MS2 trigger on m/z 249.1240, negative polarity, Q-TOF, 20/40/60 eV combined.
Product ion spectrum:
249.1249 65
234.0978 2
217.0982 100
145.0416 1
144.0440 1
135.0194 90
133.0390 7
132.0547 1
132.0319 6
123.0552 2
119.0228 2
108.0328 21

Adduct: [M-H]-
Precursor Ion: C13H17N2O3-
Fragments: 217.0982 C12H13N2O2-, 135.0194 C6H3N2O2-, 133.0390 C7H5N2O-, 132.0319 C7H4N2O-, 108.0328 C5H4N2O-
Neutral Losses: CH4O (methanol) to 217.0982
Formula: C13H18N2O3
Rdbe: 6
Groups: amide, methoxy, pyridine
Smiles: COc1ccncc1NC(=O)CCC1CCOC1
